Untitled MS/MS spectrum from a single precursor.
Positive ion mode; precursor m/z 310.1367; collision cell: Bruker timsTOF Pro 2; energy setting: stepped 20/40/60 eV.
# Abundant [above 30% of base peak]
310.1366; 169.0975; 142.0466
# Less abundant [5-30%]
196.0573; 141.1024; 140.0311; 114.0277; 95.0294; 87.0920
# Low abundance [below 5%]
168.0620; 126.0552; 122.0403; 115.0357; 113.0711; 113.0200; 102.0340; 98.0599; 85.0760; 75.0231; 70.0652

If [M+H]+ is correct, the neutral compound is 310.1367 - 1.0073 = 309.1294 Da.
Exam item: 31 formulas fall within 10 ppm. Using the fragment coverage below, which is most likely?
C10H23N5O2S2 +0.3 ppm, 89%
C15H17F2N3O2 +1.7 ppm, 100%
C12H18F3N3O3 -1.9 ppm, 89%
C10H20FN5O3S +7.6 ppm, 94%
The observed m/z 113.0200 matches C6H3F2+, which is contained in C15H17F2N3O2 and absent from C10H20FN5O3S.
Since C15H17F2N3O2 explains more fragment intensity than any rival, it was chosen (+1.7 ppm, RDBE 8).
Product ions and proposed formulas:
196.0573 C10H8F2NO+, loss of C5H10N2O
169.0975 C8H13N2O2+, loss of C7H5F2N
142.0466 C7H6F2N+, loss of C8H12N2O2
141.1024 C7H13N2O+, loss of C8H5F2NO
140.0311 C7H4F2N+, loss of C8H14N2O2
95.0294 C6H4F+, loss of C9H14FN3O2
87.0920 C4H11N2+, loss of C11H7F2NO2
These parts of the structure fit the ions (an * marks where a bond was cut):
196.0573 *C1CC(=O)N(c2ccc(F)cc2F)C1
169.0975 *C(=O)CC(*)C(=O)N1CCNCC1
142.0466 *CN(*)c1ccc(F)cc1F
140.0311 *CN(*)c1ccc(F)cc1F
The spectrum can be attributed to 1-(2,4-difluorophenyl)-4-(piperazine-1-carbonyl)pyrrolidin-2-one, C15H17F2N3O2, Fc1ccc(N2CC(C(=O)N3CCNCC3)CC2=O)c(F)c1.
